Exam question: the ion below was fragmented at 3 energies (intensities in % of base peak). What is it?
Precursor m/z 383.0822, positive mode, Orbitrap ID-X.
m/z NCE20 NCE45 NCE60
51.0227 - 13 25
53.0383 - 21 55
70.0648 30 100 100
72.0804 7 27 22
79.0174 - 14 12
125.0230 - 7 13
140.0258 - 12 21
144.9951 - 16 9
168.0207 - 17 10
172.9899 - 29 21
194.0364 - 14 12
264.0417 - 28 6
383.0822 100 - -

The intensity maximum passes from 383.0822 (C17H20ClN2O4S+) at low energy to 70.0648 (C4H8N+) at high energy.
ADDUCT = [M+H]+
FRAGMENTS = 168.0207 C8H7ClNO+, 144.9951 C5H5O3S+, 140.0258 C7H7ClN+, 79.0174 C5H3O+, 72.0804 C4H10N+, 70.0648 C4H8N+, 53.0383 C4H5+, 51.0227 C4H3+
FORMULA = C17H19ClN2O4S
SMILES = Cc1ccc(Cl)cc1NC(=O)c1cc(S(=O)(=O)N2CCCC2)c(C)o1
